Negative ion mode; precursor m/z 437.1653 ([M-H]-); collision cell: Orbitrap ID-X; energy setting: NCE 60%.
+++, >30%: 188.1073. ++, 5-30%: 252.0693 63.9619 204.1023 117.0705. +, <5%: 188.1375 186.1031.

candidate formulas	C23H26N4O3S (0.0 ppm), C23H32ClO4P (-0.2 ppm), C20H24F2N4O5 (+2.5 ppm), C23H29ClF2N2S (+4.0 ppm); 98 CHNOPSFCl formulas within 5 ppm
formula	C23H26N4O3S
groups	amide, sulfonamide, benzene ring, pyrazole
smiles	CC(=O)N1CCc2ccc(S(=O)(=O)Nc3cc(-c4cc(C)cc(C)c4)[nH]n3)cc2CC1
